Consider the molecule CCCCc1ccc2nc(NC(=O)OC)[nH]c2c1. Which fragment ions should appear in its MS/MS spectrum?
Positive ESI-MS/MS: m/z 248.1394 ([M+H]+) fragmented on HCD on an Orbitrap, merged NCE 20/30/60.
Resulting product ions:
41.039  2 = C3H5+
57.070  3 = C4H9+
145.063  10 = C8H7N3+
160.050  21 = C8H6N3O+
173.058  26 = C9H7N3O+
216.113  100 = C12H14N3O+
248.140  40 = C13H18N3O2+
